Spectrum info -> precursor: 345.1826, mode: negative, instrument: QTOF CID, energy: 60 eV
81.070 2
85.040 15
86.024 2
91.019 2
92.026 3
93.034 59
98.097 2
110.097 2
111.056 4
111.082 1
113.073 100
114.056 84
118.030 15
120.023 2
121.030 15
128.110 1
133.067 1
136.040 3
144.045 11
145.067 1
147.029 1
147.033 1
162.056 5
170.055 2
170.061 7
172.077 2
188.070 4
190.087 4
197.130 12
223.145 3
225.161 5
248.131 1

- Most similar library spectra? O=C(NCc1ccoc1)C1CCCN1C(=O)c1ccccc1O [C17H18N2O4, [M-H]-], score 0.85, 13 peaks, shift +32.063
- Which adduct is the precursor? [M-H]-
- Neutral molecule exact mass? 346.1893
- Neutral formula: C19H26N2O4
- Give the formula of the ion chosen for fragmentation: C19H25N2O4-
- Assign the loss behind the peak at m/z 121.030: C12H20N2O2
- Compute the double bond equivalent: 8
- Substance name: 1-(2-hydroxybenzoyl)-N-[1-(oxolan-2-yl)propyl]pyrrolidine-2-carboxamide
- Output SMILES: C1COC(C(CC)NC(=O)C2CCCN2C(=O)c2ccccc2O)C1
